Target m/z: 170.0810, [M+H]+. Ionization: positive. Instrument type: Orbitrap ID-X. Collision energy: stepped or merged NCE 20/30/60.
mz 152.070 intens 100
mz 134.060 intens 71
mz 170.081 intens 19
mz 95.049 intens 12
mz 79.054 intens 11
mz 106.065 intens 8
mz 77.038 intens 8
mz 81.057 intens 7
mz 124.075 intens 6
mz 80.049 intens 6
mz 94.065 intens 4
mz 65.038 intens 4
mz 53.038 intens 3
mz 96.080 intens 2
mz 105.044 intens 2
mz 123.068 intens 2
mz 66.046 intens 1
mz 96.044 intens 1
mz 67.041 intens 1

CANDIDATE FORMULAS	C6H13F2NS (+0.3 ppm), C8H11NO3 (-1.0 ppm)
FORMULA	C8H11NO3
PRECURSOR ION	C8H12NO3+
FRAGMENTS	152.070 C8H10NO2+; 134.060 C8H8NO+; 124.075 C7H10NO+; 106.065 C7H8N+; 81.057 C5H7N+
NEUTRAL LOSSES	H2O (water) to 152.070, H4O2 (two waters) to 134.060
CLASS	Organoheterocyclic compounds > Pyridines and derivatives > Pyridoxines
NP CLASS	Alkaloids > Nicotinic acid alkaloids > Pyridine alkaloids
NAME	pyridoxine
SMILES	Cc1ncc(CO)c(CO)c1O
REPORTED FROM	Homo sapiens, Escherichia coli
